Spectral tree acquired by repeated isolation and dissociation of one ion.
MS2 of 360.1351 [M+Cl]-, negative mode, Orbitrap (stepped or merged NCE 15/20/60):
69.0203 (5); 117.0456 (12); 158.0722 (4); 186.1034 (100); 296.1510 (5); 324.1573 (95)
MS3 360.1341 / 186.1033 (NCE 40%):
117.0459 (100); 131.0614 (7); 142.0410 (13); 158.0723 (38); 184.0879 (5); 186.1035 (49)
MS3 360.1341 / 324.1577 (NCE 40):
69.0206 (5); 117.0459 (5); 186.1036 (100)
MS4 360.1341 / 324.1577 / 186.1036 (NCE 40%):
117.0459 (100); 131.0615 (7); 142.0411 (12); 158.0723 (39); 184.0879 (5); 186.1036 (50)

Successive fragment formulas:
C16H19ClN7O-, minus C5H7ClN4O gives C11H12N3-
C16H19ClN7O-, minus ClH gives C16H18N7O-, minus C5H6N4O gives C11H12N3-
- What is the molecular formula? C16H19N7O
- Report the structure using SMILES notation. O=C(CCCn1cnnn1)N1CCCC1c1nc2ccccc2[nH]1
